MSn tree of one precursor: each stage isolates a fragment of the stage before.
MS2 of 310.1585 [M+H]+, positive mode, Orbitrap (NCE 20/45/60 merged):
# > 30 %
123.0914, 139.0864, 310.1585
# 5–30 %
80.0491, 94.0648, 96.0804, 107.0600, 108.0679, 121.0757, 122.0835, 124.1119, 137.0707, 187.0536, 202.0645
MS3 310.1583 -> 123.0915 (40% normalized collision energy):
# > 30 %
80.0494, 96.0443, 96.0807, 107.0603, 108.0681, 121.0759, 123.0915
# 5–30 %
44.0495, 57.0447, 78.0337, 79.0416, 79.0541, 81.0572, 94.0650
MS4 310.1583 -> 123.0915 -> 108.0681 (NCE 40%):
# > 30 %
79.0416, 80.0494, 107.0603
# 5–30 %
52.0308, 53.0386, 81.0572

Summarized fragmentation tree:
C15H24N3O2S+ -(C8H13NO2S)-> C7H11N2+ -(CH3)-> C6H8N2+
{"formula": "C15H23N3O2S", "smiles": "CN(C)c1ccc(S(=O)(=O)N2CCCC2C2CCC2)cn1", "name": "5-[(2-cyclobutylpyrrolidin-1-yl)sulfonyl]-N,N-dimethylpyridin-2-amine"}
